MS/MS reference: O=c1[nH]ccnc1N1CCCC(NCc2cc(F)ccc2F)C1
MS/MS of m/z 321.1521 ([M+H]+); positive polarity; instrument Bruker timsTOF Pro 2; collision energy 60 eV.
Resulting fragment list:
69.045 (rel. 14.9) 79.029 (rel. 8.9) 80.050 (rel. 16.5) 81.045 (rel. 8.2) 82.065 (rel. 9.9) 94.040 (rel. 8.7) 95.024 (rel. 12.9) 95.060 (rel. 10.4) 97.040 (rel. 27.2) 105.045 (rel. 9.3) 112.051 (rel. 8.7) 122.036 (rel. 6.3) 122.071 (rel. 12.2) 123.057 (rel. 11.5) 124.051 (rel. 53.3) 127.036 (rel. 14.7) 132.056 (rel. 8.7) 136.051 (rel. 29.3) 150.067 (rel. 100.0) 178.098 (rel. 28.0)
Ion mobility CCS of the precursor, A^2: 169.7
